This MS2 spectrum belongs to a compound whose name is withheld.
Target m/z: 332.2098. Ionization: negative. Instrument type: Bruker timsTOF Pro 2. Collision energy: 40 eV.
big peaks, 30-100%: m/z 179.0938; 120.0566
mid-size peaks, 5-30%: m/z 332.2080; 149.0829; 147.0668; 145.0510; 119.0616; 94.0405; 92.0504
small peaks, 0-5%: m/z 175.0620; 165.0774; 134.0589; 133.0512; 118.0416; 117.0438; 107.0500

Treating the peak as [M-H]- leaves a neutral of 332.2098 + 1.0073 = 333.2171 Da.
10 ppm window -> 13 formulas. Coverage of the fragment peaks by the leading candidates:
C17H27N5O2 +1.8 ppm, 100%
C12H25F2N9 -9.1 ppm, 89%
C15H26F3N5 +9.1 ppm, 90%
C17H32FNO2S +9.9 ppm, 92%
Anyone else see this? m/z 119.0616 fits C7H7N2- from C17H27N5O2 but nothing from C17H32FNO2S.
The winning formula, C17H27N5O2, shows a +1.8 ppm deviation and RDBE 7.
Which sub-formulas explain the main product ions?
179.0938 C8H11N4O-, loss of C9H15NO
149.0829 C7H9N4-, loss of C10H17NO2
147.0668 C7H7N4-, loss of C10H19NO2
120.0566 C6H6N3-, loss of C11H20N2O2
119.0616 C7H7N2-, loss of C10H19N3O2
94.0405 C4H4N3-, loss of C13H22N2O2
92.0504 C6H6N-, loss of C11H20N4O2
Proposed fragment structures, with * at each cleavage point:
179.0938 *CN1CC(OC)C(c2c[nH]nn2)C1
149.0829 *CN1CC(*)C(c2c[nH]nn2)C1
147.0668 *CN1CC(*)C(c2c[nH]nn2)C1
94.0405 *CC(*)c1c[nH]nn1
Correct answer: COC1CN(CC(=O)N(C2CCCC2)C2CC2)CC1c1c[nH]nn1 with formula C17H27N5O2
